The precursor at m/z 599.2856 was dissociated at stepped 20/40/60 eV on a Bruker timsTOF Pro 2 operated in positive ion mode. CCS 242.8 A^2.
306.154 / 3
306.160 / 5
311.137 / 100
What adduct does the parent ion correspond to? [2M+Na]+. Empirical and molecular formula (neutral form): C16H20N2O3.
